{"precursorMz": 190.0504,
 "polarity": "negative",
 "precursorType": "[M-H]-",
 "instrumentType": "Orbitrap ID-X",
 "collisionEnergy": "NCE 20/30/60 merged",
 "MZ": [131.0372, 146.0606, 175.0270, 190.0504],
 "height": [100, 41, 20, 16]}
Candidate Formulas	C5H10ClN5O (+1.5 ppm), C8H11F2NS (-1.8 ppm), C10H9NO3 (-3.0 ppm), C5H9F4NO2 (+3.8 ppm)
Formula	C10H9NO3
Class	Organoheterocyclic compounds / Indoles and derivatives
Smiles	COc1ccc2[nH]cc(C(=O)O)c2c1
